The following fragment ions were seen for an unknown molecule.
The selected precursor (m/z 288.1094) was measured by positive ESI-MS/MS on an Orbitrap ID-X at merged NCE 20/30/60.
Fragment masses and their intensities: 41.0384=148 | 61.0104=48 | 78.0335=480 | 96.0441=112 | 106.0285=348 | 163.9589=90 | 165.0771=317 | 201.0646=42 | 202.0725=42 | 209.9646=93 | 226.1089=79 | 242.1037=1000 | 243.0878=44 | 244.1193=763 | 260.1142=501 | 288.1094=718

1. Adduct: [M+H]+
2. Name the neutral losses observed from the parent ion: CO (carbon monoxide) to 260.1142, CO2 (carbon dioxide) to 244.1193, CH2O2 (formic acid (or H2O + CO)) to 242.1037
3. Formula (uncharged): C13H13N5O3
4. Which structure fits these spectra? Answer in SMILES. Cc1nnc(NC(=O)c2ccc(C(=O)O)nc2)n1C1CC1
